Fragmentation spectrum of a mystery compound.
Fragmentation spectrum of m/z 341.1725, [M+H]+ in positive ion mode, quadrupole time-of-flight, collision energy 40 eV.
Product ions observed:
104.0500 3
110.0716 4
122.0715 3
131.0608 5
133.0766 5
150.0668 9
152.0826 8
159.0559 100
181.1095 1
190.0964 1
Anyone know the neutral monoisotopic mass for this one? 340.1648. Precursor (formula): C17H21N6O2+. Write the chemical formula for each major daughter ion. 159.0559 C9H7N2O+, 152.0826 C7H10N3O+, 150.0668 C7H8N3O+. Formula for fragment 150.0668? C7H8N3O+. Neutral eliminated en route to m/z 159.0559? C8H14N4O. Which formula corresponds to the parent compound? C17H20N6O2. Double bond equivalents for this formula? 11. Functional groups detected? amide, pyridine, imidazole. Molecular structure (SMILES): Cc1ccc2ncc(C(=O)N(C)CC3OCCC3c3ncn[nH]3)n2c1. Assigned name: N,6-dimethyl-N-{[(2S,3S)-3-(1H-1,2,4-triazol-5-yl)oxolan-2-yl]methyl}imidazo[1,2-a]pyridine-3-carboxamide.
